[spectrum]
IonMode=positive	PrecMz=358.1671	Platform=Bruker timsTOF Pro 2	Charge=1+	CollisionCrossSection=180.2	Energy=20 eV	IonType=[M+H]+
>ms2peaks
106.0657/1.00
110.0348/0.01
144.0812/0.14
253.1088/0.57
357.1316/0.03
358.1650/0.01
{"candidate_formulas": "C21H19N5O (+2.4 ppm), C16H25FN3O3P (-5.4 ppm), C11H25FN5O5P (+5.9 ppm), C20H23NO5 (+6.2 ppm); 51 CHNOPSFCl formulas within 10 ppm", "formula": "C21H19N5O", "smiles": "O=C(Nc1ccn(CCc2ccncc2)n1)Nc1cccc2ccccc12", "name": "1-(naphthalen-1-yl)-3-{1-[2-(pyridin-4-yl)ethyl]-1H-pyrazol-3-yl}urea"}
